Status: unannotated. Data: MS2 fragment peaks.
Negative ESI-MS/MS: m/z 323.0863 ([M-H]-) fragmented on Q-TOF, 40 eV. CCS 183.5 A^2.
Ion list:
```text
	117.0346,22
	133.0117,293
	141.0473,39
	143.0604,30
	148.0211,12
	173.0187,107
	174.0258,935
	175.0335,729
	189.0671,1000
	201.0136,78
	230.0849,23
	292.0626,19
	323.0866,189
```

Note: [M-H]- assumed; M = 323.0863 + 1.0073 = 324.0936 Da.
Candidates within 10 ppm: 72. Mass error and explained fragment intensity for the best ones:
C18H16N2O2S +1.0 ppm, 99%
C10H12N8O5 +1.6 ppm, 99%
C16H21O3PS -4.1 ppm, 99%
The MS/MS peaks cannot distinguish C18H16N2O2S from C10H12N8O5. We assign C18H16N2O2S (+1.0 ppm error, RDBE 12).
Sub-formulas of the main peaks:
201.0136 C10H5N2OS-, loss of C8H10O
175.0335 C9H7N2S-, loss of C9H8O2
174.0258 C9H6N2S-, loss of C9H9O2
173.0187 C9H5N2S-, loss of C9H10O2
Bond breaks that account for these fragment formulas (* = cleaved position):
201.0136 *C(=O)Nc1nc(-c2ccccc2)cs1
175.0335 *Nc1nc(-c2ccccc2)cs1
174.0258 *Nc1nc(-c2ccccc2)cs1
173.0187 *Nc1nc(-c2ccccc2)cs1
Our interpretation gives 2-methoxy-2-phenyl-N-(4-phenyl-1,3-thiazol-2-yl)acetamide (C18H16N2O2S): COC(C(=O)Nc1nc(-c2ccccc2)cs1)c1ccccc1
